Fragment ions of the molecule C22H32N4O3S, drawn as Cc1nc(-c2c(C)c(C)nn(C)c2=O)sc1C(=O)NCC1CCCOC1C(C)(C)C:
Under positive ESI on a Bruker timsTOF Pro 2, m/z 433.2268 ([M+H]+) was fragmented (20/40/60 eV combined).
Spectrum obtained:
+ (<5%) at m/z 70.9954; 236.0793; 279.0909 [C12H15N4O2S+].
++ (5-30%) at m/z 164.0829; 234.0702 [C11H12N3OS+]; 264.0621.
+++ (>30%) at m/z 262.0649; 433.2282 [C22H33N4O3S+].
